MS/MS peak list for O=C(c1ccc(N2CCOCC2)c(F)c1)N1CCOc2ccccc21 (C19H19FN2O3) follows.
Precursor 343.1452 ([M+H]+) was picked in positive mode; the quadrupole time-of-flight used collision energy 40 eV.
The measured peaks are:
30-100%: 208.077 [C11H11FNO2+]
5-30%: 134.061	137.064 [C8H8FN+]	164.051 [C9H7FNO+]	299.120 [C17H16FN2O2+]	343.147 [C19H20FN2O3+]
0-5%: 106.066	109.046 [C7H6F+]	123.048 [C7H6FN+]	136.057 [C8H7FN+]	180.083 [C10H11FNO+]	181.090 [C10H12FNO+]
CCS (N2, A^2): 182.9
